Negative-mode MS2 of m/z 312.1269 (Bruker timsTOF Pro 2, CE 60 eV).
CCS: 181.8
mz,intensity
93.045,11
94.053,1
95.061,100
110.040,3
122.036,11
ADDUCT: [M-H]-
FORMULA: C16H16FN5O
RDBE: 11
GROUPS: amide, benzene ring, pyrazole, aryl fluoride
SMILES: Cc1cc(CC(=O)Nc2cc(C)n(-c3cccc(F)c3)n2)n[nH]1
